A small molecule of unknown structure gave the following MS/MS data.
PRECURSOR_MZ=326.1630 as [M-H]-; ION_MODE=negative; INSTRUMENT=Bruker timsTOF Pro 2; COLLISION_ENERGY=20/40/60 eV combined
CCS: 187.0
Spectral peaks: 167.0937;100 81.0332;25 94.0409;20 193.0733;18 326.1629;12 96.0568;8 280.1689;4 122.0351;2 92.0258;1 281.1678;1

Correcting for [M-H]-, the parent compound comes out at 326.1630 + 1.0073 = 327.1703 Da.
A 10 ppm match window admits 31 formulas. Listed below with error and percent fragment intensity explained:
C14H22FN5O3 -1.2 ppm, 100%
C17H21N5O2 +2.3 ppm, 100%
C15H26N3O3P -2.8 ppm, 100%
C16H26ClN3O2 -3.3 ppm, 100%
C16H25NO6 +6.4 ppm, 98%
Coverage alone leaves C17H21N5O2 and C14H22FN5O3 tied. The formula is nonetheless C17H21N5O2 (+2.3 ppm, RDBE 10).
Fragment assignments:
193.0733 C8H9N4O2-, loss of C9H11N
167.0937 C7H11N4O-, loss of C10H9NO
96.0568 C4H6N3-, loss of C13H14N2O2
94.0409 C4H4N3-, loss of C13H16N2O2
Compound: 2-(3-{[(2,3-dihydro-1H-inden-1-yl)carbamoyl]amino}-1H-pyrazol-1-yl)-N-ethylacetamide. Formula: C17H21N5O2. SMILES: CCNC(=O)Cn1ccc(NC(=O)NC2CCc3ccccc32)n1.
